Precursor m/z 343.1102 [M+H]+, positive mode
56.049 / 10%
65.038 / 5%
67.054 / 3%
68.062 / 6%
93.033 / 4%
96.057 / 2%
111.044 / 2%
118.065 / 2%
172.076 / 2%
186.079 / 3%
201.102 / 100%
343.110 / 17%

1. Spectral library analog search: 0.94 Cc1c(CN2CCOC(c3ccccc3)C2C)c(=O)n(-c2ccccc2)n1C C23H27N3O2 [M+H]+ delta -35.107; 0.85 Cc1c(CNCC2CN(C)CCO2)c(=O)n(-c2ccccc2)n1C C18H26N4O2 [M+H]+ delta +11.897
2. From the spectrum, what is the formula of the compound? C18H18N2O3S
3. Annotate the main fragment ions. 201.102 C12H13N2O+
4. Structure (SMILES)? Cc1c(CS(=O)(=O)c2ccccc2)c(=O)n(-c2ccccc2)n1C
5. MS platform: Orbitrap ID-X
6. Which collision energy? NCE 15/20/30/60 merged
